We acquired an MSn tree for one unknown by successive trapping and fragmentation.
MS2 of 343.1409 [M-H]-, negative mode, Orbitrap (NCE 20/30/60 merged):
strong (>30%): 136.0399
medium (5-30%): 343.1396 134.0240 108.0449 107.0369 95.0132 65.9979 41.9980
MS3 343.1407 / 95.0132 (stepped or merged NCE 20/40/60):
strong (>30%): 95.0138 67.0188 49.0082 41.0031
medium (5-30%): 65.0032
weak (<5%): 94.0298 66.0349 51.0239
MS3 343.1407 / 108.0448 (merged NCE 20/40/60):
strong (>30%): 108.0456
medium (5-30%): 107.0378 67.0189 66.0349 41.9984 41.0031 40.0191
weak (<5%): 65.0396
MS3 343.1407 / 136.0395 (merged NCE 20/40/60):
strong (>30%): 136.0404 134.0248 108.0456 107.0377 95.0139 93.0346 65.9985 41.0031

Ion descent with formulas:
C17H19N4O4-, minus C11H13N3O3 gives C6H6NO-
C17H19N4O4-, minus C10H13N3O2 gives C7H6NO2-
{"formula": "C17H20N4O4", "smiles": "Cc1noc(C2(NC(=O)Nc3ccc4c(c3)OCO4)CCCCC2)n1"}
